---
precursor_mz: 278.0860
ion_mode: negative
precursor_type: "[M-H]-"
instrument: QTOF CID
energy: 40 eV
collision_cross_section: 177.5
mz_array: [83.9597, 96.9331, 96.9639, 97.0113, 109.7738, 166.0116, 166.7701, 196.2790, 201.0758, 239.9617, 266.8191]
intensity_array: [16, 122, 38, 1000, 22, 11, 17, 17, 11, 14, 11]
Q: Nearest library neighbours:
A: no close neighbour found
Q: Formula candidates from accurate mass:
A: C14H17NO3S (+1.3 ppm), C11H18FNO4S (-2.8 ppm), C9H18ClN5OS (+4.4 ppm); 24 CHNOPSFCl formulas within 10 ppm
Q: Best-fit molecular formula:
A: C14H17NO3S
Q: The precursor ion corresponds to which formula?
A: C14H16NO3S-
Q: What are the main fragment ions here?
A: 97.0113 C5H5S-
Q: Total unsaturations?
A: 7
Q: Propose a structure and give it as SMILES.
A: Cc1cscc1C(=O)N1CCC2(CC1)CC2C(=O)O
